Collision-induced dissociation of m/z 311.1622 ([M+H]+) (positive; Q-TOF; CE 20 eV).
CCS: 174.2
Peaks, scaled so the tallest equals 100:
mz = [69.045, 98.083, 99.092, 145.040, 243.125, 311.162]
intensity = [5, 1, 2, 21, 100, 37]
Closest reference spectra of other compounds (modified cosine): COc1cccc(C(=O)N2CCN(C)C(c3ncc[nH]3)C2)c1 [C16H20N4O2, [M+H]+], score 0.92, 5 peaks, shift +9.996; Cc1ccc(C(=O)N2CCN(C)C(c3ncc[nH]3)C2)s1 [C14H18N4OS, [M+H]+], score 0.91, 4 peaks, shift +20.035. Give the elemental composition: C16H18N6O. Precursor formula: C16H19N6O+. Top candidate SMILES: CN1CCN(C(=O)c2ccc3[nH]ncc3c2)CC1c1ncc[nH]1.
